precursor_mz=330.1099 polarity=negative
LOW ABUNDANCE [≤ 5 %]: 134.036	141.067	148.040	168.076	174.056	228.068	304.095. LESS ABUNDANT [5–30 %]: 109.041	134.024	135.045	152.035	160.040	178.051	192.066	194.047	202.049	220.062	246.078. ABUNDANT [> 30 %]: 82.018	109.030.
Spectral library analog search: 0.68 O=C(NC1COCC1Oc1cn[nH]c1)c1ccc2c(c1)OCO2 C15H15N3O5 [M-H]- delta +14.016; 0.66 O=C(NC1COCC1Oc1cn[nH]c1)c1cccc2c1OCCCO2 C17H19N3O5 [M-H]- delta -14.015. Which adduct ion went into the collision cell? [M-H]-. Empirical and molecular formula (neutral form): C16H17N3O5. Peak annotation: 220.062 C11H10NO4-, 178.051 C9H8NO3-, 152.035 C7H6NO3-, 109.030 C6H5O2-, 82.018 C3H2N2O-. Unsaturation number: 10. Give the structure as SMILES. O=C(NC1COCC1Oc1cn[nH]c1)c1cccc2c1OCCO2. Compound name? N-[(3S,4S)-4-(1H-pyrazol-4-yloxy)oxolan-3-yl]-2,3-dihydro-1,4-benzodioxine-5-carboxamide. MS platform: Bruker timsTOF Pro 2. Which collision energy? 40 eV. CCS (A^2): 173.9.
